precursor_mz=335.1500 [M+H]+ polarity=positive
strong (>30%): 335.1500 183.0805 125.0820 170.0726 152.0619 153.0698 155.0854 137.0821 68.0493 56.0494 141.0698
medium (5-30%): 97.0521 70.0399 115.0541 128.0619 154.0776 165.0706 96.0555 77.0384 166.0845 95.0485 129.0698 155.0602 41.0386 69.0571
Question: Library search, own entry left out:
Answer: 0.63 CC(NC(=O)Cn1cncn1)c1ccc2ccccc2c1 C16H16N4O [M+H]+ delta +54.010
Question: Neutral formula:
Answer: C19H18N4O2
Question: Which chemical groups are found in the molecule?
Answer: amide; benzene ring
Question: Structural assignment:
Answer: c1cc(-c2ccccc2)ccc1OCC(=O)N1CC(n2nccn2)C1
Question: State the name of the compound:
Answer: 2-{[1,1'-biphenyl]-4-yloxy}-1-[3-(2H-1,2,3-triazol-2-yl)azetidin-1-yl]ethan-1-one
Question: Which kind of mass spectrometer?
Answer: Orbitrap ID-X, MSn scans merged into one pseudo-MS2
Question: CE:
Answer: merged NCE 20/30/40/60
